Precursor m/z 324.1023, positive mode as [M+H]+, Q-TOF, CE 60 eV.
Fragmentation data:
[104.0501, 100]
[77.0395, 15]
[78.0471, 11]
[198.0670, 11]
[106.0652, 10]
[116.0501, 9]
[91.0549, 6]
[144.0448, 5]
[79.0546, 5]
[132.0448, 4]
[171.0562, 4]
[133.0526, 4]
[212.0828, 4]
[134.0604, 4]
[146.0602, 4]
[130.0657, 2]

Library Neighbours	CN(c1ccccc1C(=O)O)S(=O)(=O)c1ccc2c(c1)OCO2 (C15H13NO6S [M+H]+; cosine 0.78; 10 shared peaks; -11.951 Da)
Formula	C14H17N3O4S
Smiles	CCn1cc(S(=O)(=O)N(C)c2ccccc2C(=O)O)nc1C
